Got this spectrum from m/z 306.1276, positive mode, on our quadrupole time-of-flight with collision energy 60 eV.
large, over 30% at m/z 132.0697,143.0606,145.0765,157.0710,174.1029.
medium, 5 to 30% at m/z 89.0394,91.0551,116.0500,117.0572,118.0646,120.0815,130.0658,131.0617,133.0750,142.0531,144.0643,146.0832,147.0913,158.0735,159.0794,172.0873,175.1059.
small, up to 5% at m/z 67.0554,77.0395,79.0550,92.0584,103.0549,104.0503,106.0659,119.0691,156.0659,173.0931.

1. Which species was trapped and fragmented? [M+H]+
2. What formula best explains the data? C15H19N3O2S
3. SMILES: Cc1cccc2c(N(C)C3CCS(=O)(=O)CC3)ncnc12
